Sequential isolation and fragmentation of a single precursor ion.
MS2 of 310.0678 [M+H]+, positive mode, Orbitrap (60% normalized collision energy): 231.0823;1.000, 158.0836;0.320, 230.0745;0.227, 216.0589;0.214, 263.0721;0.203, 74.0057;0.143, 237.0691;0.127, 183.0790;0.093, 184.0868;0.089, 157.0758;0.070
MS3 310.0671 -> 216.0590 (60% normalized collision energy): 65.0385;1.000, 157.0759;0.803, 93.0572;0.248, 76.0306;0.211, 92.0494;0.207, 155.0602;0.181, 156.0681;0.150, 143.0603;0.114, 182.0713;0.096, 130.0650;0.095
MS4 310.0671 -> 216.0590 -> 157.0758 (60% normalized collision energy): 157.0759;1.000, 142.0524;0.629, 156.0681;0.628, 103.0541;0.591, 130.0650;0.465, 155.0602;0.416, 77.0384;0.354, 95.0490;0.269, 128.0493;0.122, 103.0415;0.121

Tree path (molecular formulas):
C13H16N3O2S2+ -(C2H6O2S)-> C11H10N3S+ -(CHNS)-> C10H9N2+
Based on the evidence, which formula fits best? C13H15N3O2S2. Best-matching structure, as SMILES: CSc1ncc(C)c(Nc2ccc(S(C)(=O)=O)cc2)n1.
